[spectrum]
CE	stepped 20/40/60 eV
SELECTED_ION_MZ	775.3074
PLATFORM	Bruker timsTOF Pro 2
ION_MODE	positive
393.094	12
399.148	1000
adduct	[2M+Na]+
formula	C23H21FN2O2
